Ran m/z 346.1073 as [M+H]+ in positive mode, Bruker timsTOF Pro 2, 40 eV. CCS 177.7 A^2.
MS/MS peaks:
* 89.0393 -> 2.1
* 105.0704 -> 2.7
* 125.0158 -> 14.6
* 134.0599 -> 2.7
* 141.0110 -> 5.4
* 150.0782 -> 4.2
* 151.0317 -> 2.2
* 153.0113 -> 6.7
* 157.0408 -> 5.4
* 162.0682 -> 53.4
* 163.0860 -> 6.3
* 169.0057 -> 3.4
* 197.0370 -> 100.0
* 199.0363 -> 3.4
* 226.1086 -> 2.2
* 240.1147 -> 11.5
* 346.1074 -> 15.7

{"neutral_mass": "345.0993", "precursor_ion": "C16H17ClN5O2+", "fragments": "197.0370 C10H10ClO2+; 157.0408 C8H10ClO+; 153.0113 C8H6ClO+; 141.0110 C7H6ClO+; 125.0158 C7H6Cl+", "diagnostic_ions": "125.0158 = chlorobenzyl", "formula": "C16H16ClN5O2", "rdbe": "11", "groups": "aniline nitrogen, benzene ring, pyrazole, pyrimidine, aryl chloride", "name": "N-[2-(8-chloro-2,3-dihydro-1,4-benzodioxin-6-yl)ethyl]-2-methyl-2H-pyrazolo[3,4-d]pyrimidin-4-amine", "smiles": "Cn1cc2c(NCCc3cc(Cl)c4c(c3)OCCO4)ncnc2n1"}
